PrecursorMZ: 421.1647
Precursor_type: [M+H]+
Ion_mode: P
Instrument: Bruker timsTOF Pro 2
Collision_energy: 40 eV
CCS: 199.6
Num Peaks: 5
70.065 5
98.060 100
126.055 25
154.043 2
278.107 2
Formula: C20H25ClN4O4
Precursor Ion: C20H26ClN4O4+
Fragments: 126.055 C6H8NO2+; 98.060 C5H8NO+; 70.065 C4H8N+
Name: N-[1-(4-chlorophenyl)-2-[2-(2-oxopyrrolidin-1-yl)acetamido]ethyl]-2-(2-oxopyrrolidin-1-yl)acetamide
Smiles: O=C(CN1CCCC1=O)NCC(NC(=O)CN1CCCC1=O)c1ccc(Cl)cc1
